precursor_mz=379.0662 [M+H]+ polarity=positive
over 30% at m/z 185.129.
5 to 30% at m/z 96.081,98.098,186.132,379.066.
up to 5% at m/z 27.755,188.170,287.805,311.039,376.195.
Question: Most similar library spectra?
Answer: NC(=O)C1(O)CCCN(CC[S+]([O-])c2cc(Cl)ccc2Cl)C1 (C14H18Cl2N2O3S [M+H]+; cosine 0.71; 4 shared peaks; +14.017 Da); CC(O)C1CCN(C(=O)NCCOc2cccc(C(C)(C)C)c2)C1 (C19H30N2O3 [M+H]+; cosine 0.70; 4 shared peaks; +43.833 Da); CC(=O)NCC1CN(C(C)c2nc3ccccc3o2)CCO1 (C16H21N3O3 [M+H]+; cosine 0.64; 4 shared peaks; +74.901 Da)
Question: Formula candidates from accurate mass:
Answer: C16H15ClF4N2S (+2.3 ppm), C15H20Cl2N2O3S (+4.6 ppm), C18H16Cl2F4 (+6.4 ppm), C16H12ClF5N2O (+8.2 ppm); 189 CHNOPSFCl formulas within 10 ppm
Question: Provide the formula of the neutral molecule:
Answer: C15H20Cl2N2O3S
Question: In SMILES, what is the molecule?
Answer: NC(=O)CC1(O)CCCN(CCS(=O)c2cc(Cl)ccc2Cl)C1
Question: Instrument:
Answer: Bruker timsTOF Pro 2
Question: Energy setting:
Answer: 20 eV
Question: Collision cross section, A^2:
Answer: 183.4
